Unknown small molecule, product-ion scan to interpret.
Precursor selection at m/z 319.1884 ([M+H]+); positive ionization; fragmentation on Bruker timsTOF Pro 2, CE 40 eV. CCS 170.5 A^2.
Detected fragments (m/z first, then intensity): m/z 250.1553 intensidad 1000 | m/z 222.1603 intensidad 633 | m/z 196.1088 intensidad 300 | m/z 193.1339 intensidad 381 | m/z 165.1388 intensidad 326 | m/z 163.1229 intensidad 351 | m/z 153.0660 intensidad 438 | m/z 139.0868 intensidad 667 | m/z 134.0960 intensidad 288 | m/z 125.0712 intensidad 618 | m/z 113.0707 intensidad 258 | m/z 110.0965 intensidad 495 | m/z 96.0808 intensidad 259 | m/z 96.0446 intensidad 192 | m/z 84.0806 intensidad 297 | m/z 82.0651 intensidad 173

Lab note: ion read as [M+H]+, so M = 319.1884 - 1.0073 = 318.1811 Da.
Only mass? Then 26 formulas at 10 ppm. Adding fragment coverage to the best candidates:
C12H23FN6O3 -1.4 ppm, 100%
C15H22N6O2 +2.2 ppm, 100%
C12H26N6O2S -8.4 ppm, 100%
Equal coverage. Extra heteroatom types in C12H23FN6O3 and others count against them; C15H22N6O2 stands (+2.2 ppm, RDBE 8).
Annotated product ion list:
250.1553 C13H20N3O2+, loss of C2H3N3
222.1603 C12H20N3O+, loss of C3H3N3O
153.0660 C7H9N2O2+, loss of C8H14N4
125.0712 C6H9N2O+, loss of C9H14N4O
110.0965 C7H12N+, loss of C8H11N5O2
Taken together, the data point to Cn1c(CN2CCCCC2Cn2cncn2)cc(=O)n(C)c1=O (C15H22N6O2).
